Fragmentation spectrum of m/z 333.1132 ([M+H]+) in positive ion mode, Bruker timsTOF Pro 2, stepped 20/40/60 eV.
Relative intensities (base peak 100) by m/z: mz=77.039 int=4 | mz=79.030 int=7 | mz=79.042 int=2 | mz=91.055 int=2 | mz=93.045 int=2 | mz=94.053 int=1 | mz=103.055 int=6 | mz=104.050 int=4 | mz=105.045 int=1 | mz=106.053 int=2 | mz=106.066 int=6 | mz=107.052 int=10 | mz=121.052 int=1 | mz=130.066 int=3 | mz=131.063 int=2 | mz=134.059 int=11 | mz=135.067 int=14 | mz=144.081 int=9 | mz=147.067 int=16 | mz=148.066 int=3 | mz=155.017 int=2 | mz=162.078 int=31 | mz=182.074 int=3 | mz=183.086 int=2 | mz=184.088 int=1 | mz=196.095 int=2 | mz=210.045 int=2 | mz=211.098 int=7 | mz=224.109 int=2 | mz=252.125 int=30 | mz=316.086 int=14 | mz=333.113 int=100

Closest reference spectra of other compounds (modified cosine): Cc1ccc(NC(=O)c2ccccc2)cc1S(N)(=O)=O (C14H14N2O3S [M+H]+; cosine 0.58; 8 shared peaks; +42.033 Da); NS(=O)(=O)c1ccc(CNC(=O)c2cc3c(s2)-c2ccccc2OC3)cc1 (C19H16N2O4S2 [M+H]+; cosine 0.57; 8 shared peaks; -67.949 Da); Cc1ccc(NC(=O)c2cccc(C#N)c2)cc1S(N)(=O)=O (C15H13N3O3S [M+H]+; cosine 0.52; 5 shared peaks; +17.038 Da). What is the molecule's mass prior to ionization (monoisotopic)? 332.1055. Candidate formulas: C14H16N6O2S (+1.1 ppm), C12H23Cl2FN2O3 (-3.2 ppm), C11H22F2N2O3S2 (+5.8 ppm), C18H20O4S (-6.9 ppm); 80 CHNOPSFCl formulas within 10 ppm. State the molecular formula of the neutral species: C14H16N6O2S. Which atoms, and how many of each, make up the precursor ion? C14H17N6O2S+. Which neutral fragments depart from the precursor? H3N (ammonia) to 316.086. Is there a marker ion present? 77.039 = phenyl. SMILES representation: Cc1nc2ccc(NCCc3ccc(S(N)(=O)=O)cc3)nn2n1. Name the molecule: 4-[2-({2-methyl-[1,2,4]triazolo[1,5-b]pyridazin-6-yl}amino)ethyl]benzene-1-sulfonamide.
